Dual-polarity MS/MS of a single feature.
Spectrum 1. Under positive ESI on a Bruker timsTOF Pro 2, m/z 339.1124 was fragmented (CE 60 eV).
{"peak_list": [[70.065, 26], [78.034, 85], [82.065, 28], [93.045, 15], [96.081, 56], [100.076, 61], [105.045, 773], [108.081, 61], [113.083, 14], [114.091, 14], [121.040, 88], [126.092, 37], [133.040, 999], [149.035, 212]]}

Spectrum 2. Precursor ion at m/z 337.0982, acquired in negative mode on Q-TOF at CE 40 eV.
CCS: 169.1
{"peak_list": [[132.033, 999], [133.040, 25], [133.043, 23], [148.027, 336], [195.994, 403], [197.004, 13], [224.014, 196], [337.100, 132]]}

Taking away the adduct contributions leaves 338.1051 from 339.1124 as [M+H]+, 338.1055 from 337.0982 as [M-H]-.
{"formula": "C14H18N4O4S", "fragments": "from the [M+H]+ precursor, 133.040 C7H5N2O+; 108.081 C7H10N+; 105.045 C6H5N2+; 100.076 C5H10NO+; 78.034 C5H4N+", "smiles": "O=c1[nH]c2ccc(S(=O)(=O)N3CC(N4CCC(O)C4)C3)cc2[nH]1", "name": "5-({3-[(3R)-3-hydroxypyrrolidin-1-yl]azetidin-1-yl}sulfonyl)-2,3-dihydro-1H-1,3-benzodiazol-2-one"}
